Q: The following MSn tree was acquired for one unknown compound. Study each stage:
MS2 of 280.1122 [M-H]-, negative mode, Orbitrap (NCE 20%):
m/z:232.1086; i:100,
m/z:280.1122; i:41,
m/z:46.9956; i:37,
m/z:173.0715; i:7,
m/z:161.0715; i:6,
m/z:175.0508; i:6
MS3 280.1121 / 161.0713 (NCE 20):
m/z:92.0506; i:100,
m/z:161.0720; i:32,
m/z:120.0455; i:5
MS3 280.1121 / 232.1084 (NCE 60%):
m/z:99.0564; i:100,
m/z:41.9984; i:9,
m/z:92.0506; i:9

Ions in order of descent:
C13H18N3O2S-, minus C4H9NOS gives C9H9N2O-
C13H18N3O2S-, minus CH4S gives C12H14N3O2-
{"formula": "C13H19N3O2S", "smiles": "CNC(=O)c1cccc(NC(=O)C(N)CCSC)c1"}
